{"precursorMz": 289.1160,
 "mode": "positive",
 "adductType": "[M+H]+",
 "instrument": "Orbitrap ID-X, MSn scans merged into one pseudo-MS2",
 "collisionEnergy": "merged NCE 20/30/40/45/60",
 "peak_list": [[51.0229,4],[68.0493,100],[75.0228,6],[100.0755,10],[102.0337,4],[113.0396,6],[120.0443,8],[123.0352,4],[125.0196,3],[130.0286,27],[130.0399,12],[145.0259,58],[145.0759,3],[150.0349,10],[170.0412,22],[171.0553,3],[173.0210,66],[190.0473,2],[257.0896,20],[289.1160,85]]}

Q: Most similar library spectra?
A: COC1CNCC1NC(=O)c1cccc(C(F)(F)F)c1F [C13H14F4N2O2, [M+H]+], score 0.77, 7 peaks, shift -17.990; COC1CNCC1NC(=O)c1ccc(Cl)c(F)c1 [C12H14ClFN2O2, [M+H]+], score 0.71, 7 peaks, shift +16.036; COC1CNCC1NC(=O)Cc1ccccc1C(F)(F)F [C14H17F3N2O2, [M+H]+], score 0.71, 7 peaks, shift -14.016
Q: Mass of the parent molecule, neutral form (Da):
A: 288.1086
Q: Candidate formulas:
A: C9H21ClN2O6 (-0.3 ppm), C13H15F3N2O2 (+0.6 ppm), C10H16F4N2O3 (-3.4 ppm); 18 CHNOPSFCl formulas within 5 ppm
Q: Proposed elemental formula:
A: C13H15F3N2O2
Q: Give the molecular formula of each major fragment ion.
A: 173.0210 C8H4F3O+, 170.0412 C8H6F2NO+, 145.0259 C7H4F3+, 130.0286 C8H4NO+, 68.0493 C4H6N+
Q: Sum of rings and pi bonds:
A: 6
Q: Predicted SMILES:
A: COC1CNCC1NC(=O)c1ccccc1C(F)(F)F
